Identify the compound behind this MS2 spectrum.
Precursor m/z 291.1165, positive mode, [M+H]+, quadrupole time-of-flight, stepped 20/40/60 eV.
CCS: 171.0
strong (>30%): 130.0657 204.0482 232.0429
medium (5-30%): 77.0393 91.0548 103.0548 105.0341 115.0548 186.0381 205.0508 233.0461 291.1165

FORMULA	C15H18N2O2S
SMILES	CCCNC(=O)CSCc1cc(-c2ccccc2)on1
